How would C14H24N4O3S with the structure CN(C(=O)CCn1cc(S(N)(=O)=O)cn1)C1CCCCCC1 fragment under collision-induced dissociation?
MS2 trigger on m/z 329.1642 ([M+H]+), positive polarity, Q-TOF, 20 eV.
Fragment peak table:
86.060 = 0.38 (C4H8NO+) / 97.102 = 0.04 (C7H13+) / 182.154 = 1.00 (C11H20NO+) / 187.018 = 0.05 / 202.029 = 0.92 / 204.024 = 0.06 / 216.044 = 0.22 (C7H10N3O3S+) / 233.071 = 0.82 (C7H13N4O3S+) / 235.066 = 0.05 / 312.137 = 0.02 (C14H22N3O3S+) / 329.165 = 0.73 (C14H25N4O3S+).
